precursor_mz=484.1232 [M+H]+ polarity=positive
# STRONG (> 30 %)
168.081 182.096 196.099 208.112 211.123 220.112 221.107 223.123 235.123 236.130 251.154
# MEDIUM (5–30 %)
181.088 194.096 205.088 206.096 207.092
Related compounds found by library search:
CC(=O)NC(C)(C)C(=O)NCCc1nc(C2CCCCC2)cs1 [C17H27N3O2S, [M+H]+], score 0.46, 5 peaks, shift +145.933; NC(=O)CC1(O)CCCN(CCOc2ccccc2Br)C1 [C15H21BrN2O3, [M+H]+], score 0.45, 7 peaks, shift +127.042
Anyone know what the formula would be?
C24H26BrN3O3
Assigned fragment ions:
251.154 C17H19N2+; 235.123 C16H15N2+; 221.107 C15H13N2+; 211.123 C14H15N2+; 182.096 C13H12N+
Identify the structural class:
Indoloquinolines
Structural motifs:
ester, methoxy, tertiary amine, benzene ring, pyridine, indole, piperidine
Annotated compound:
nicergoline
Identify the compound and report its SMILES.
n1(C)cc2c3c(cccc31)C1(OC)CC(COC(=O)c3cncc(Br)c3)CN(C)C1C2
Instrument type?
Orbitrap ID-X
CE:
NCE 60
